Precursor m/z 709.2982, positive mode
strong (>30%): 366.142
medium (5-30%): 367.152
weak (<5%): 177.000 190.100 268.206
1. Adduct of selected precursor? [2M+Na]+
2. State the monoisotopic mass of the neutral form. 343.1532
3. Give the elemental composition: C18H21N3O4
4. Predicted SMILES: Cc1noc(C2CCCN(C(=O)CCc3ccc4c(c3)OCO4)C2)n1
5. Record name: 3-(1,3-dioxaindan-5-yl)-1-[3-(3-methyl-1,2,4-oxadiazol-5-yl)piperidin-1-yl]propan-1-one
6. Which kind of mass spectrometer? Bruker timsTOF Pro 2
7. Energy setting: 60 eV
8. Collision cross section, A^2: 246.1
